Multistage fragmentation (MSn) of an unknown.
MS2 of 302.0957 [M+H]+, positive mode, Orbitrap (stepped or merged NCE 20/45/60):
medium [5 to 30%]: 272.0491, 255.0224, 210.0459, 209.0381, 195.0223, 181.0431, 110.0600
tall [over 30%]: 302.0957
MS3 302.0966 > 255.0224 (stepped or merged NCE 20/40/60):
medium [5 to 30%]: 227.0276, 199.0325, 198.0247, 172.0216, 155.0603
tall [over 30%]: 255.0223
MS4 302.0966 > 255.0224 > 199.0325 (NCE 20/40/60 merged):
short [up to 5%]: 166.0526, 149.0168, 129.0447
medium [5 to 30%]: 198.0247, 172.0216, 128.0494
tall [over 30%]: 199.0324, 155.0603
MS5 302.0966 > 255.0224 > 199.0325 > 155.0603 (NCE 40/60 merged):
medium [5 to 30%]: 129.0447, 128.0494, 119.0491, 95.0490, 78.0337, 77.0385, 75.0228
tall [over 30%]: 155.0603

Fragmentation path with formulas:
C15H16N3O2S+ -(C2H9N)-> C13H7N2O2S+ -(C2O2)-> C11H7N2S+ -(CS)-> C10H7N2+
Q: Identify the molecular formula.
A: C15H15N3O2S
Q: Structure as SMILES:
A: COc1ccc(OC)c2sc(NCc3ccccn3)nc12
